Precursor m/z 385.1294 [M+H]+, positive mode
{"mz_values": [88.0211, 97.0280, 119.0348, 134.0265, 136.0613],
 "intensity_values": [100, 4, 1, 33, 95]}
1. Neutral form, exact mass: 384.1216
2. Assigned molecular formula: C14H20N6O5S
3. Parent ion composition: C14H21N6O5S+
4. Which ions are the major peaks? 136.0613 C5H6N5+; 134.0265 C4H8NO2S+; 97.0280 C5H5O2+; 88.0211 C3H6NS+
5. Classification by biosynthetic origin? Carbohydrates / Nucleosides
6. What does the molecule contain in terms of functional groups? carboxylic acid, alcohol, primary amine, thioether, imidazole, pyrimidine
7. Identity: S-adenosylhomocysteine
8. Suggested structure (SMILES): Nc1ncnc2c1ncn2C1OC(CSCCC(N)C(=O)O)C(O)C1O
9. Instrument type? Orbitrap ID-X
10. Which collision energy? NCE 60%
